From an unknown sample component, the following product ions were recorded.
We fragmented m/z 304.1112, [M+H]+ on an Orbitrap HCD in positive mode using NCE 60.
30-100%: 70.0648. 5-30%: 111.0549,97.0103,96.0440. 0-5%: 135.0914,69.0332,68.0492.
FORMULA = C15H17N3O2S
SMILES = Cc1ccc(OC2CCN(C(=O)Cc3cccs3)C2)nn1
